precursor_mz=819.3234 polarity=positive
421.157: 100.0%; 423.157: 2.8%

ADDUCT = [2M+Na]+
FORMULA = C22H26N2O3S
INSTRUMENT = Bruker timsTOF Pro 2
COLLISION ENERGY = 40 eV
CCS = 279.9
